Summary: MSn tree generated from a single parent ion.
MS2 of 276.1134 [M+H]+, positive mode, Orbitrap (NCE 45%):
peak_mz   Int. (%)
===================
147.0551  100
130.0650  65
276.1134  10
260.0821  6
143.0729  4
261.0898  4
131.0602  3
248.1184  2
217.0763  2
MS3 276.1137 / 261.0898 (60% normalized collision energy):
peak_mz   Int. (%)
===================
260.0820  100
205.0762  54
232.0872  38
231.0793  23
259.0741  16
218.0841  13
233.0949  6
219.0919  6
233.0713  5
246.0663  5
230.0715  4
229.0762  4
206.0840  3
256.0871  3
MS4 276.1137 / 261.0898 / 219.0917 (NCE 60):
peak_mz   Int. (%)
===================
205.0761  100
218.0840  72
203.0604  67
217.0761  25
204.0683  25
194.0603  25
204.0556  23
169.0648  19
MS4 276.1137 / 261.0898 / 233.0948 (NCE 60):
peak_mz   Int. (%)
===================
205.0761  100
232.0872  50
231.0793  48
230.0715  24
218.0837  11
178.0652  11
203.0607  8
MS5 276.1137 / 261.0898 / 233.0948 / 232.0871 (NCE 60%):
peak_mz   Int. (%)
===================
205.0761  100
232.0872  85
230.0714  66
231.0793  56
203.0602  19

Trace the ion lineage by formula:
C17H14N3O+, minus CH3 gives C16H11N3O+, minus CNO gives C15H11N2+
C17H14N3O+, minus CH3 gives C16H11N3O+, minus CO gives C15H11N3+, minus H gives C15H10N3+
Which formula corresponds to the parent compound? C17H13N3O. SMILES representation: Cn1cc(C=C2C(=O)Nc3cccnc32)c2ccccc21.
